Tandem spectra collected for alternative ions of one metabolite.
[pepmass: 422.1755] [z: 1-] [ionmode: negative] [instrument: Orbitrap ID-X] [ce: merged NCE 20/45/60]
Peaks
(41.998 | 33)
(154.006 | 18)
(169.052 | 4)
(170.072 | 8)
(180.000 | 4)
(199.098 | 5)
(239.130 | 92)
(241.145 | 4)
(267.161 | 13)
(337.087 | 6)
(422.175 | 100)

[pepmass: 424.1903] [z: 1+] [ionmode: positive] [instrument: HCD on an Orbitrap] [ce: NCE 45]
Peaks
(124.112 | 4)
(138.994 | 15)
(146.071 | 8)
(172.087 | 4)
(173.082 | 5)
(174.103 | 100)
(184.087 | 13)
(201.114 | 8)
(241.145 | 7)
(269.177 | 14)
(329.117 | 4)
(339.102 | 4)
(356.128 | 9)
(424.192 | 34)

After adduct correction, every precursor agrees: 423.1828 from 422.1755 as [M-H]-, 423.1830 from 424.1903 as [M+H]+.
- Formula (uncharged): C23H26ClN5O
- Which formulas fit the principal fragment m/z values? from the [M-H]- precursor, 267.161 C16H19N4-, 239.130 C14H15N4-, 170.072 C10H8N3-, 154.006 C7H5ClNO-, 41.998 CNO-
- Predicted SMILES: O=C(c1ccccc1Cl)N1CCC2(CC1)Nc1cccnc1N=C2NC1CCCC1
- Can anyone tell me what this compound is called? 1-(2-CHLOROBENZOYL)-N-CYCLOPENTYL-1'H-SPIRO[PIPERIDINE-4,2'-PYRIDO[2,3-B]PYRAZIN]-3'-AMINE
